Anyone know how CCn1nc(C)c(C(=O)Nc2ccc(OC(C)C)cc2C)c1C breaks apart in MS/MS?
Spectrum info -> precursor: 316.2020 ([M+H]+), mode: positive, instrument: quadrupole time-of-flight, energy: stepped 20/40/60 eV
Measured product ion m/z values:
316.2028,100% C18H26N3O2+ / 151.0875,37% C8H11N2O+ / 123.0565,32% C6H7N2O+ / 125.1084,19% C7H13N2+ / 97.0771,9% C5H9N2+ /
122.0610,8% C7H8NO+ / 274.1560,6% C15H20N3O2+ / 124.1002,4% C7H12N2+ / 109.0769,2% C6H9N2+
CCS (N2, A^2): 185.2
